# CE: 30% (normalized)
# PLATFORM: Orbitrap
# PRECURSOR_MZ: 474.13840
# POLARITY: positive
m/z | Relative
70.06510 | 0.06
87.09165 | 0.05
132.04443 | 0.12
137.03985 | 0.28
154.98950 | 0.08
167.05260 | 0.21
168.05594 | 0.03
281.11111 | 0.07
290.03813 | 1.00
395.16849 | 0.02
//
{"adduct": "[M+H]+", "formula": "C27H21ClFN3O2", "smiles": "Cc1ccc(F)cc1C(=O)Nc1ccc(C(=O)N2Cc3cccn3Cc3ccccc32)c(Cl)c1", "name": "Lixivaptan"}
